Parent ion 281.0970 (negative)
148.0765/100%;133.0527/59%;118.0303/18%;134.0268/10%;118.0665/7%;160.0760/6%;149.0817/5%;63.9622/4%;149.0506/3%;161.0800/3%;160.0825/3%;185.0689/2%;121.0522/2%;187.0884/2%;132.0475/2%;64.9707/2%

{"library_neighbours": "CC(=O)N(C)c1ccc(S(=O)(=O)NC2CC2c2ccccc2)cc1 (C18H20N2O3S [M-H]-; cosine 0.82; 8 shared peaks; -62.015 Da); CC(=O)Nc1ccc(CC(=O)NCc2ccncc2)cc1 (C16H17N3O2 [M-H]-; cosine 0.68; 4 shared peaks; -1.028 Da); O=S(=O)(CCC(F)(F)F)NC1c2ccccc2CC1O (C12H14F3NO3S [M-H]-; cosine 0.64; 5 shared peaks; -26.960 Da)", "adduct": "[M-H]-", "candidate_formulas": "C13H15F5O (-0.1 ppm), C13H18N2O3S (+1.6 ppm), C8H13F3N6O2 (-3.3 ppm); 30 CHNOPSFCl formulas within 10 ppm", "formula": "C13H18N2O3S", "precursor_ion": "C13H17N2O3S-", "fragments": "148.0765 C9H10NO-; 134.0268 C4H8NO2S-; 133.0527 C8H7NO-; 118.0665 C8H8N-; 63.9622 O2S-", "rdbe": "6", "smiles": "CC(=O)N(C)c1ccc(S(=O)(=O)NC2(C)CC2)cc1", "name": "N-methyl-N-{4-[(1-methylcyclopropyl)sulfamoyl]phenyl}acetamide", "instrument": "Bruker timsTOF Pro 2", "collision_energy": "60 eV", "ccs": "167.6"}
